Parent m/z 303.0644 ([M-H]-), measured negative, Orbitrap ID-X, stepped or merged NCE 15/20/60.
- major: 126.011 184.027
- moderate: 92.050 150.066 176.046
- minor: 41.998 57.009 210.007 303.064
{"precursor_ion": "C14H12ClN4O2-", "diagnostic_ions": "41.998 = cyanate", "formula": "C14H13ClN4O2", "smiles": "O=C(NNC(=O)Nc1ccc(Cl)cc1)Nc1ccccc1", "name": "N-(4-chlorophenyl)-N'-phenylhydrazine-1,2-dicarboxamide"}
